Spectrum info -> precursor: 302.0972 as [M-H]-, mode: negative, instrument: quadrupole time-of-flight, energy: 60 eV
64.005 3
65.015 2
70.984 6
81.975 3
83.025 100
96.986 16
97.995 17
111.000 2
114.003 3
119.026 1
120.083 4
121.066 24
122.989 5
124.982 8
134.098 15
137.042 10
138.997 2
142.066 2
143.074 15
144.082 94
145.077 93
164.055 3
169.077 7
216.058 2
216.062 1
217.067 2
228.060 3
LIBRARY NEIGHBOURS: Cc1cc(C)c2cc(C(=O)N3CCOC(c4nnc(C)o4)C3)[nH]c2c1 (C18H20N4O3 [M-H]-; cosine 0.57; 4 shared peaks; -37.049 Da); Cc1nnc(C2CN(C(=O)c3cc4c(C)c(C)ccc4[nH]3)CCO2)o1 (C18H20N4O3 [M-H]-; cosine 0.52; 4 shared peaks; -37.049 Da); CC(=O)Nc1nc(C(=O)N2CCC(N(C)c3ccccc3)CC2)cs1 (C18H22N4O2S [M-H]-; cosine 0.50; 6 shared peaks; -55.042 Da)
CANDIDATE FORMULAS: C15H17N3O2S (+1.1 ppm), C10H20F3N3S2 (-2.0 ppm), C10H17F4N3OS (+5.4 ppm); 45 CHNOPSFCl formulas within 10 ppm
FORMULA: C15H17N3O2S
SMILES: CC(=O)Nc1nc(C(=O)N(C)c2cc(C)cc(C)c2)cs1
NAME: N-(3,5-dimethylphenyl)-2-acetamido-N-methyl-1,3-thiazole-4-carboxamide
